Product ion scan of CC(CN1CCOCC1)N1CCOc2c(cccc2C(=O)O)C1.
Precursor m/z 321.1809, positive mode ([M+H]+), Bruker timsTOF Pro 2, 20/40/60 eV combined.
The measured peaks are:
84.0817:7 128.1077:100 133.0291:6 135.0450:3 147.0450:3 173.0606:4 216.1023:5 234.1135:81 321.1817:39
